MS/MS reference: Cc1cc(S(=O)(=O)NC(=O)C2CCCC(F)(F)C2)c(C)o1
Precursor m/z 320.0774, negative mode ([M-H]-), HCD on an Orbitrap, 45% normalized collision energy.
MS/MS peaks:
41.9981 <100>
63.9622 <2>
79.9806 <15>
93.0341 <14>
95.0497 <3>
105.9600 <4>
120.0449 <5>
122.0605 <3>
142.0668 <21>
156.9957 <5>
159.0115 <2>
162.0731 <4>
174.0224 <16>
181.0323 <7>
300.0704 <24>
320.0770 <15>
